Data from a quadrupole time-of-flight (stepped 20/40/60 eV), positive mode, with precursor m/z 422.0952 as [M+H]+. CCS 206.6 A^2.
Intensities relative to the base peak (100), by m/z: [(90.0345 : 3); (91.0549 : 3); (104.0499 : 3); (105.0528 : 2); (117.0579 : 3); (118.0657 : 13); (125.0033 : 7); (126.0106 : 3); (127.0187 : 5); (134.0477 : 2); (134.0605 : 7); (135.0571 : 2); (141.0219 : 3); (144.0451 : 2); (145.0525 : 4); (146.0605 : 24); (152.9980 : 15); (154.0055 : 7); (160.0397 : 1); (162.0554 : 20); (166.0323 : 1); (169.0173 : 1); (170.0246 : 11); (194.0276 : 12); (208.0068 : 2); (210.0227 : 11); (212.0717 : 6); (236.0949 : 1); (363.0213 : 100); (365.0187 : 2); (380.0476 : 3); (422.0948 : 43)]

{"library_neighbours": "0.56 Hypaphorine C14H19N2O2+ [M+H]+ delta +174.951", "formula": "C19H20ClN3O4S", "fragments": "363.0213 C16H12ClN2O4S+, 146.0605 C9H8NO+, 118.0657 C8H8N+", "rdbe": "11", "groups": "amide, lactam, aniline nitrogen, sulfonamide, benzene ring, aryl chloride", "smiles": "CC(C)NC(=O)c1ccc(Cl)c(NS(=O)(=O)c2ccc3c(c2)CCC(=O)N3)c1"}
